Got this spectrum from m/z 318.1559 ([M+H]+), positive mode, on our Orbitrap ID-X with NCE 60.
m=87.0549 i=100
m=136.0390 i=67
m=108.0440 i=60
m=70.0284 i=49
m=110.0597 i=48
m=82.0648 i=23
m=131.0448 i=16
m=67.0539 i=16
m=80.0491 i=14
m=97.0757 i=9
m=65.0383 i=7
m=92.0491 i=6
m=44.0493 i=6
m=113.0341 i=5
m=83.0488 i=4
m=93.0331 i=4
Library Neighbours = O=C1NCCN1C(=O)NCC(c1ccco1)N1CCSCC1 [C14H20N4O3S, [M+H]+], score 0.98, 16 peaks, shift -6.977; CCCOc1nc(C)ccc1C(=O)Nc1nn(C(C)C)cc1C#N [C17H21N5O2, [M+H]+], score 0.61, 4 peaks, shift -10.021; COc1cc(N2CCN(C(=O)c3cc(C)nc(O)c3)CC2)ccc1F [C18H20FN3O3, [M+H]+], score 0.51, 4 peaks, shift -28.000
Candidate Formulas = C13H21F2N5S (+0.2 ppm), C15H19N5O3 (-0.5 ppm), C14H27Cl2F2N (-0.8 ppm), C9H25Cl2N7O (-3.6 ppm); 16 CHNOPSFCl formulas within 5 ppm
Formula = C15H19N5O3
Precursor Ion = C15H20N5O3+
Smiles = Cc1cc(C)n(C(CNC(=O)N2CCNC2=O)c2ccco2)n1
